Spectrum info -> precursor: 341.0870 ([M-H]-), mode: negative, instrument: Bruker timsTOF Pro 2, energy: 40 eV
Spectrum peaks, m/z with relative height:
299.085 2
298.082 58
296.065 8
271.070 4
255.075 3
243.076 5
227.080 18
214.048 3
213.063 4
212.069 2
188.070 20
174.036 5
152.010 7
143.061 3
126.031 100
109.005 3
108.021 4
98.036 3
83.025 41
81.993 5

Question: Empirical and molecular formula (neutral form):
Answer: C14H13F3N4O3
Question: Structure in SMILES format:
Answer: Nc1c(C(=O)Nc2ccc(CCC(F)(F)F)cc2)[nH]c(=O)[nH]c1=O
Question: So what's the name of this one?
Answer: 5-amino-2,6-dioxo-N-[4-(3,3,3-trifluoropropyl)phenyl]-1,2,3,6-tetrahydropyrimidine-4-carboxamide
